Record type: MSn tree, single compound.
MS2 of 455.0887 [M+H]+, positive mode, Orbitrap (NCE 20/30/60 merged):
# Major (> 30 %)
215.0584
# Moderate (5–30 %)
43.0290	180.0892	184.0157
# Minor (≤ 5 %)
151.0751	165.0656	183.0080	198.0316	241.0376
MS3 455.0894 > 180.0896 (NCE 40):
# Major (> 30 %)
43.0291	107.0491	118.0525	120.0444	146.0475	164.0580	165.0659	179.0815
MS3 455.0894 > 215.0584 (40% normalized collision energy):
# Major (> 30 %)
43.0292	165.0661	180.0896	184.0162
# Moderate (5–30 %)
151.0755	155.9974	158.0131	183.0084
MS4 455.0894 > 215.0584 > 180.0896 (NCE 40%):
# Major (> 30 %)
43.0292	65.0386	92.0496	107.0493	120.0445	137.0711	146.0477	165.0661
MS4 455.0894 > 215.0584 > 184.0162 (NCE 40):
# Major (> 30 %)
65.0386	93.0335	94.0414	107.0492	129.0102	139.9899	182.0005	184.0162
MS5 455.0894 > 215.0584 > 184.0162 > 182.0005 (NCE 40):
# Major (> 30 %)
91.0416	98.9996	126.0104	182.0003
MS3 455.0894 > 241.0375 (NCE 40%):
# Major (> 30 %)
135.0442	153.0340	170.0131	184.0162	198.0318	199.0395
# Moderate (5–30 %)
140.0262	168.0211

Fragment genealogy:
C19H21Cl2N4O5+ -(C10H9ClN2O3)-> C9H12ClN2O2+ -(Cl)-> C9H12N2O2+
C19H21Cl2N4O5+ -(C10H9ClN2O3)-> C9H12ClN2O2+ -(CH5N)-> C8H7ClNO2+ -(H2)-> C8H5ClNO2+
C19H21Cl2N4O5+ -(C9H11ClN2O2)-> C10H10ClN2O3+
Anyone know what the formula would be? C19H20Cl2N4O5. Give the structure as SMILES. COc1cc(C=NNC(=O)NN=Cc2cc(Cl)c(OC)c(OC)c2)cc(Cl)c1OC.
